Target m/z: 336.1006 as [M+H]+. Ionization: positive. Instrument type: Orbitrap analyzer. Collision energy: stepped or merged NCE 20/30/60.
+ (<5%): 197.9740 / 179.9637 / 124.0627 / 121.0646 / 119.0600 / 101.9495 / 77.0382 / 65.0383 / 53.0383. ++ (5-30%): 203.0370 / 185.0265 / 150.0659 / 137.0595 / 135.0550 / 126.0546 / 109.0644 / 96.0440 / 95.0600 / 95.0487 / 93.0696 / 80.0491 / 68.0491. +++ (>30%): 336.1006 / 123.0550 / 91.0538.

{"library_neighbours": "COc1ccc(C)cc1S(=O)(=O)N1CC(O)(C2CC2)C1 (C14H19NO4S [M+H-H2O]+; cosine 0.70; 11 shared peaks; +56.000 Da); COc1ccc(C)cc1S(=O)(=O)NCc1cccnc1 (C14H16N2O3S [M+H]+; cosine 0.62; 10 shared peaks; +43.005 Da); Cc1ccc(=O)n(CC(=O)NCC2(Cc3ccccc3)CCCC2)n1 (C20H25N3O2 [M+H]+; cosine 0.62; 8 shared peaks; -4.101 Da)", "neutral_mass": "335.0940", "formula": "C15H17N3O4S", "fragments": "150.0659 C7H8N3O+; 123.0550 C6H7N2O+; 91.0538 C7H7+", "diagnostic_ions": "77.0382 = phenyl", "smiles": "COc1ccc(C)cc1S(=O)(=O)N1CCc2nc[nH]c(=O)c2C1"}
